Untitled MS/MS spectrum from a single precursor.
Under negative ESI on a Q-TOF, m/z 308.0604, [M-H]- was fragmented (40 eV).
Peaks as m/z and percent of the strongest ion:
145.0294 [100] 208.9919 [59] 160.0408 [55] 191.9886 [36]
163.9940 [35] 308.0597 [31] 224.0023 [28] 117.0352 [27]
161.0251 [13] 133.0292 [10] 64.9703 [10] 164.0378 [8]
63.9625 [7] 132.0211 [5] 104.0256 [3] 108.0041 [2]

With [M-H]- as the ion type, we get M = 308.0604 + 1.0073 = 309.0677.
Q: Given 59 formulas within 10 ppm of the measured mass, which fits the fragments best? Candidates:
C13H13FN3O3P -0.6 ppm, 95%
C14H15NO5S +1.9 ppm, 100%
C7H10ClF2N9O +3.8 ppm, 92%
C8H16N5O4PS +5.2 ppm, 100%
Coverage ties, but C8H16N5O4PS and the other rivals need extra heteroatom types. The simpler C14H15NO5S is right (+1.9 ppm; RDBE 8).
Here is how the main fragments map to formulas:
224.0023 C9H6NO4S-, loss of C5H8O
208.9919 C9H5O4S-, loss of C5H9NO
191.9886 C9H4O3S-, loss of C5H10NO2
164.0378 C5H10NO3S-, loss of C9H4O2
163.9940 C8H4O2S-, loss of C6H10NO3
145.0294 C9H5O2-, loss of C5H9NO3S
117.0352 C8H5O-, loss of C6H9NO4S
64.9703 HO2S-, loss of C14H13NO3
63.9625 O2S-, loss of C14H14NO3
Substructure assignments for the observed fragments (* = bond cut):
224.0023 *NS(=O)(=O)c1ccc2oc(=O)ccc2c1
208.9919 *S(=O)(=O)c1ccc2oc(=O)ccc2c1
164.0378 *S(=O)(=O)NCC1CCCO1
145.0294 *c1ccc2oc(=O)ccc2c1
Identified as O=c1ccc2cc(S(=O)(=O)NCC3CCCO3)ccc2o1 (molecular formula C14H15NO5S).
